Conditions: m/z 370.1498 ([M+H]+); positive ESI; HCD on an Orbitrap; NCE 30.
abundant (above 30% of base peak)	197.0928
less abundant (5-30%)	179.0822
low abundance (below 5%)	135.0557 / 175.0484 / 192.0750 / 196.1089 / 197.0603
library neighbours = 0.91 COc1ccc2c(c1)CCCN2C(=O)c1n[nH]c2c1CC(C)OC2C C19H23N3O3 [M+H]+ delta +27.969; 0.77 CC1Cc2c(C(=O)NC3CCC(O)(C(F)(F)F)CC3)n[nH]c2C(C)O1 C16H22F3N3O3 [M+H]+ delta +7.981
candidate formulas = C20H26Cl2FN (-0.3 ppm), C14H24FNO9 (-2.7 ppm), C18H19N5O4 (-3.2 ppm), C16H18F3N5O2 (+3.4 ppm), C12H24ClF4N3O3 (-4.6 ppm); 39 CHNOPSFCl formulas within 5 ppm
formula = C16H18F3N5O2
groups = amide; pyrazole; trifluoromethyl
smiles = CC1Cc2c(C(=O)N3CCc4[nH]nc(C(F)(F)F)c4C3)n[nH]c2C(C)O1
